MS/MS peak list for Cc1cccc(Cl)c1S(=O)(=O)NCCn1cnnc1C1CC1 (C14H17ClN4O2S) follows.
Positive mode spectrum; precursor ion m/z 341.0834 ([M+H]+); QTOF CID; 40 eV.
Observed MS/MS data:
strong (>30%): 125.016
medium (5-30%): 188.978 110.072 232.020 153.022
weak (<5%): 141.011 89.040
